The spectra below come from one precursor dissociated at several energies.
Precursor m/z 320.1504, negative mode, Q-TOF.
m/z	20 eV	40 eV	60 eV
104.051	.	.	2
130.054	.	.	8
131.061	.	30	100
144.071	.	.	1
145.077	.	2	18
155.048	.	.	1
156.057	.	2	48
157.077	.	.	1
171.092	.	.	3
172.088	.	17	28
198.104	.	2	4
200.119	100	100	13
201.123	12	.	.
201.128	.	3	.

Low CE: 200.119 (C12H14N3-) most intense. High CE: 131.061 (C8H7N2-) most intense.
adduct: [M-H]-
fragments: 200.119 C12H14N3-, 172.088 C10H10N3-, 156.057 C9H6N3-, 145.077 C9H9N2-, 131.061 C8H7N2-
formula: C18H19N5O
smiles: Cc1ccc2[nH]c(C3CCCN3C(=O)Nc3ccncc3)nc2c1
